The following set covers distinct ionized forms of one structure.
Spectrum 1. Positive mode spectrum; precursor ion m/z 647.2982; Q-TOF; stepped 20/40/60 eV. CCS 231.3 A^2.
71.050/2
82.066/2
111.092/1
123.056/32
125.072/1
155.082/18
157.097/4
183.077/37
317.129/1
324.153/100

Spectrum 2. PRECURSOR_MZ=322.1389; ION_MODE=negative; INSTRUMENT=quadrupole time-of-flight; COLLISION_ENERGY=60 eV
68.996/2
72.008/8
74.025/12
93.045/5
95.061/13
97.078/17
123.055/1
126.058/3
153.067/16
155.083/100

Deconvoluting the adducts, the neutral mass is 323.1455 from 647.2982 as [2M+H]+; 323.1462 from 322.1389 as [M-H]-.
Which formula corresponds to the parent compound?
C13H20F3N3O3
Formula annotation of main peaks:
from the [2M+H]+ precursor, 324.153 C13H21F3N3O3+; 157.097 C7H13N2O2+
Top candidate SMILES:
CC(C)C(NC(=O)N1CCC2OCC(=O)NC2C1)C(F)(F)F
